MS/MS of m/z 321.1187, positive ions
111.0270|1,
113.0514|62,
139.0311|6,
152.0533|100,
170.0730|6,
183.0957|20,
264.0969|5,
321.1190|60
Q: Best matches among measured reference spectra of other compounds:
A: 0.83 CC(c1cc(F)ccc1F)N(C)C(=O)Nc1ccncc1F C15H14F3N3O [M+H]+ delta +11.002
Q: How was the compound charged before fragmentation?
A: [M+H]+
Q: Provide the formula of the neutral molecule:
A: C15H17FN4OS
Q: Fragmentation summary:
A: 170.0730 C7H9FN3O+; 152.0533 C8H10NS+; 139.0311 C6H4FN2O+; 113.0514 C5H6FN2+
Q: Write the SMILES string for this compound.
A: N(C)(C(=O)Nc1ccncc1F)C1CCCc2nc(C)sc21
Q: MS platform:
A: Bruker timsTOF Pro 2
Q: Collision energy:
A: 20 eV
Q: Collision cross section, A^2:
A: 171.9
